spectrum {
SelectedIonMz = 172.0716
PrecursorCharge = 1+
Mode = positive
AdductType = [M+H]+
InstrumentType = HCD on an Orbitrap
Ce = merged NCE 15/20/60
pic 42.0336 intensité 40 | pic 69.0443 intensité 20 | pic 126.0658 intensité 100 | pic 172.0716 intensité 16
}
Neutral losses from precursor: CH2O2 (formic acid (or H2O + CO)) to 126.0658. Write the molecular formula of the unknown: C6H9N3O3. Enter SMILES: Cc1nn(CC(=O)O)c(=O)n1C.
